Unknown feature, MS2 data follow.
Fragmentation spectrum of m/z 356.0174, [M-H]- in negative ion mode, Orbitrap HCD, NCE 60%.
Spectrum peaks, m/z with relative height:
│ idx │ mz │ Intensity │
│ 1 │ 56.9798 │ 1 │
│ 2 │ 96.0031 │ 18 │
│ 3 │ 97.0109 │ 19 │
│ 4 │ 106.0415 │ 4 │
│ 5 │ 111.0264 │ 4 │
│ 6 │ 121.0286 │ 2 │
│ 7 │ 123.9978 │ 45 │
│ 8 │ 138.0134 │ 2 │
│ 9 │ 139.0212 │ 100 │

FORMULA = C15H16ClNO3S2
GROUPS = ketone; sulfonamide; benzene ring; thiophene; aryl chloride
SMILES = CC(=O)c1ccc(CCNS(=O)(=O)c2cccc(Cl)c2C)s1
